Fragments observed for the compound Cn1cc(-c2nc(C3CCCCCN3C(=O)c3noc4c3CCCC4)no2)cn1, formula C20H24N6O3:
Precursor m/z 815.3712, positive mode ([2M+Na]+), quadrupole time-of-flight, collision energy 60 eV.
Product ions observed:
419.181;1.000 <C20H24N6NaO3+>,274.130;0.468 <C13H16N5O2+>,109.040;0.252 <C5H5N2O+>,247.144;0.198 <C14H19N2O2+>,124.076;0.037 <C7H10NO+>,96.082;0.023 <C6H10N+>
Ion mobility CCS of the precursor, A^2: 282.9
